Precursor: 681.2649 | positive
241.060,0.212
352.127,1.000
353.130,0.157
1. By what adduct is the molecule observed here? [2M+Na]+
2. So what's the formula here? C17H19N3O4
3. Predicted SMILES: Cn1nc(CC(=O)N2CCCCC2C(=O)O)c2ccccc2c1=O
4. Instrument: Bruker timsTOF Pro 2
5. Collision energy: 40 eV
6. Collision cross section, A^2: 241.0
